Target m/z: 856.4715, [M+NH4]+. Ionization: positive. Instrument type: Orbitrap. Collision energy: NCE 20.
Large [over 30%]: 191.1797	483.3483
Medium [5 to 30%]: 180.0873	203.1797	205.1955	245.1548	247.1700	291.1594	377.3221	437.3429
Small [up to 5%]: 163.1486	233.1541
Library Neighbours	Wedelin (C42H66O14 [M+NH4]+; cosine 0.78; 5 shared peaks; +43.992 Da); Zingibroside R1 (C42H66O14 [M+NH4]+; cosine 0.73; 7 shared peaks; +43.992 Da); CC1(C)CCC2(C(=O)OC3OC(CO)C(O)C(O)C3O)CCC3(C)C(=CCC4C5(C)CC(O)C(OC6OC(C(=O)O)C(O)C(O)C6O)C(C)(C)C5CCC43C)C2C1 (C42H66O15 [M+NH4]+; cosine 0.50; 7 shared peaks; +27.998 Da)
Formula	C43H66O16
Groups	carboxylic acid; ester; alcohol; methoxy; glycoside
Smiles	COC(=O)C1(C)CCC2(C(=O)OC3OC(CO)C(O)C(O)C3O)CCC3(C)C(=CCC4C5(C)CCC(OC6OC(C(=O)O)C(O)C(O)C6O)C(C)(C)C5CCC43C)C2C1
Reported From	Talinum fruticosum, Chenopodium quinoa
